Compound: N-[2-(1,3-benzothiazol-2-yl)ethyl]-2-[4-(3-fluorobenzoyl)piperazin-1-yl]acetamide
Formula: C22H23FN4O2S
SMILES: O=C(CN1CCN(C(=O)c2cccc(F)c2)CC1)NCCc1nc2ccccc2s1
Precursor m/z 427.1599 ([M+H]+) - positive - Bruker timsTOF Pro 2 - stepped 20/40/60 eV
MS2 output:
strong (>30%): 123.025 [C7H4FO+] 162.038 221.109 [C12H14FN2O+] 427.161 [C22H24FN4O2S+]
medium (5-30%): 95.030 [C6H4F+] 99.092 [C5H11N2+] 109.011 164.035 166.067 [C9H9FNO+] 192.082 [C11H11FNO+] 266.130 [C13H17FN3O2+]
weak (<5%): 98.084 [C5H10N2+]
